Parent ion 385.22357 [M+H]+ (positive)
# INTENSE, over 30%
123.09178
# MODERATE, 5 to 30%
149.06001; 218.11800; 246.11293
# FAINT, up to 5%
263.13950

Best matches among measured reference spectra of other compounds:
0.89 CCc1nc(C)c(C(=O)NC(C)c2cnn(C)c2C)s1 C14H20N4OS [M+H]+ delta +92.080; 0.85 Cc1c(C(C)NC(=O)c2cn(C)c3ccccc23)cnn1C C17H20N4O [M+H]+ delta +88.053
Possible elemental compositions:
C21H28N4O3 (+0.4 ppm), C19H30F2N4S (+1.0 ppm), C18H32ClF3N2O (+2.0 ppm), C17H36O7S (-4.9 ppm); 30 CHNOPSFCl formulas within 5 ppm
From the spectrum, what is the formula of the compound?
C21H28N4O3
Putative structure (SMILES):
CCOc1ccccc1C(=O)N1CCCC1C(=O)NC(C)c1cn(C)nc1C
What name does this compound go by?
N-[1-(1,3-dimethyl-1H-pyrazol-4-yl)ethyl]-1-(2-ethoxybenzoyl)pyrrolidine-2-carboxamide
Instrument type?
Orbitrap ID-X
Collision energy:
NCE 20
